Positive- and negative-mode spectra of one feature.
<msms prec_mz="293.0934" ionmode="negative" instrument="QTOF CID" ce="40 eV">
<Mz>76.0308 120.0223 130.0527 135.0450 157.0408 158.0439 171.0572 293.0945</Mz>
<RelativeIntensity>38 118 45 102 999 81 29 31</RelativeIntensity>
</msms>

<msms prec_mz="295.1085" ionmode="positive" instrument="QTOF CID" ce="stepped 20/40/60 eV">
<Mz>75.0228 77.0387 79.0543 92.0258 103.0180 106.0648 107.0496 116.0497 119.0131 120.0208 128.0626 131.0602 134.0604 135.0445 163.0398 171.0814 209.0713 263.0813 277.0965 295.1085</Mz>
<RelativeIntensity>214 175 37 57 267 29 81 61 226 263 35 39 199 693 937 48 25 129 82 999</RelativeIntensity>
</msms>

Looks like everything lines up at 294.1007 from 293.0934 as [M-H]-; 294.1012 from 295.1085 as [M+H]+ neutral.
Predicted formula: C17H14N2O3
Top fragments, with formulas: from the [M+H]+ precursor, 163.0398 C9H7O3+, 135.0445 C8H7O2+, 120.0208 C7H4O2+, 119.0131 C7H3O2+, 103.0180 C7H3O+
Candidate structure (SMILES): COC(=O)c1cccc(C(=O)Nc2cccc3[nH]ccc23)c1
Known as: methyl 3-[(1H-indol-4-yl)carbamoyl]benzoate
